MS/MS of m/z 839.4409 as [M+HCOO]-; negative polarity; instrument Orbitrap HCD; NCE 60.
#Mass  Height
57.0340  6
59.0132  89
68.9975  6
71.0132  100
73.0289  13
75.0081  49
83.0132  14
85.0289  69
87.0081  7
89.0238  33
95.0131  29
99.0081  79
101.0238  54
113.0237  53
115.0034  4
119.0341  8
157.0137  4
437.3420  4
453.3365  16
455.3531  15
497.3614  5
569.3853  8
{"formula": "C42H66O14", "fragments": "99.0081 C4H3O3-, 71.0132 C3H3O2-, 59.0132 C2H3O2-", "class": "Lipids and lipid-like molecules / Prenol lipids", "np_class": "Terpenoids; Triterpenoids", "groups": "carboxylic acid, alcohol, glycoside", "smiles": "CC1(C)CCC2(C(=O)O)CCC3(C)C(=CCC4C5(C)CCC(OC6OC(C(=O)O)C(O)C(O)C6OC6OC(CO)C(O)C(O)C6O)C(C)(C)C5CCC43C)C2C1", "name": "Zingibroside R1"}
